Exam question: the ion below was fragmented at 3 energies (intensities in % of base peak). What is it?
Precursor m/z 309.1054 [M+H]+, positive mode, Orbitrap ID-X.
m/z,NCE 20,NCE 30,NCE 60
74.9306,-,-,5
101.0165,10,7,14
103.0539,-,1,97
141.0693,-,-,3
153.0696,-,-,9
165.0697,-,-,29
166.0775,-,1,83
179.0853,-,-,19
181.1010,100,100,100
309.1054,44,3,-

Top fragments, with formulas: 181.1010 C14H13+, 179.0853 C14H11+, 166.0775 C13H10+, 165.0697 C13H9+, 103.0539 C8H7+, 101.0165 C3H5N2S+
What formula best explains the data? C18H16N2OS
What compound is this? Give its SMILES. CC(C(=O)Nc1nccs1)(c1ccccc1)c1ccccc1
